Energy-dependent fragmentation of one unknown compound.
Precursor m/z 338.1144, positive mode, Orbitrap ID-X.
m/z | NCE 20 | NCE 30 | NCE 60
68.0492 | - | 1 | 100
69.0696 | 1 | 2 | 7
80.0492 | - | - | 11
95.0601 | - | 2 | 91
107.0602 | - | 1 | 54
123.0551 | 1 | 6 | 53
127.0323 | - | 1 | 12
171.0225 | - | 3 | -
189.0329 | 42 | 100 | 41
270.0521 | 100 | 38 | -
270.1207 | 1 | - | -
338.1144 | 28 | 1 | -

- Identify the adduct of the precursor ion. [M+H]+
- Formula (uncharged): C13H18F3N3O2S
- SMILES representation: O=S(=O)(c1cnc2n1CCC2)N(CC(F)(F)F)C1CCCC1
